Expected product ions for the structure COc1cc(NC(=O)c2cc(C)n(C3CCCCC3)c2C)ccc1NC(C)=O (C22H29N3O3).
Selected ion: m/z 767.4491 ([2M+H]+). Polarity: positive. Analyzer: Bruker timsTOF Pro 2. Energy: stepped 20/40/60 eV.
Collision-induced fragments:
peak_mz: 178.160; 204.139; 384.229
Height: 0.22; 0.21; 1.00
annotation: C12H20N+; C13H18NO+; C22H30N3O3+
